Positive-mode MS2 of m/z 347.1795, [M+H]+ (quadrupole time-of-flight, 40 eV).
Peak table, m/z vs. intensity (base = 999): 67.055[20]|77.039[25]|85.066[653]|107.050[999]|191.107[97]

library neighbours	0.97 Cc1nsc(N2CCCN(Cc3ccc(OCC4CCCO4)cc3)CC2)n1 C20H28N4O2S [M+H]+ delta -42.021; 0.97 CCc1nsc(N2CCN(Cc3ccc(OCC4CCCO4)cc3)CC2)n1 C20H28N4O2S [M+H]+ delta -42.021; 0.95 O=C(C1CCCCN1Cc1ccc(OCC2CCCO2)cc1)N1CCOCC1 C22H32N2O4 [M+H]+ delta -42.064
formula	C19H26N2O2S
fragments	191.107 C12H15O2+, 107.050 C7H7O+, 85.066 C5H9O+
smiles	CCc1cnc(CN(C)Cc2ccc(OCC3CCCO3)cc2)s1
